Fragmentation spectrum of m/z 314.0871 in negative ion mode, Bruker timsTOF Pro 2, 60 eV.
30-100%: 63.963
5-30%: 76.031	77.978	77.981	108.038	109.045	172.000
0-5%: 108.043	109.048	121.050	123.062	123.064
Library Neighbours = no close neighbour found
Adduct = [M-H]-
Candidate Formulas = C14H18FNO4S (+1.0 ppm), C8H19FN5O3PS (+4.3 ppm), C10H11F6N5 (+8.0 ppm); 46 CHNOPSFCl formulas within 10 ppm
Formula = C14H18FNO4S
Fragments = 172.000 C7H5FO2S-; 109.045 C7H6F-; 108.038 C7H5F-; 77.978 CH2O2S-; 76.031 C6H4-; 63.963 O2S-
Groups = amide; sulfone; benzene ring; aryl fluoride
Smiles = O=C(CS(=O)(=O)Cc1cccc(F)c1)NCC1CCCO1
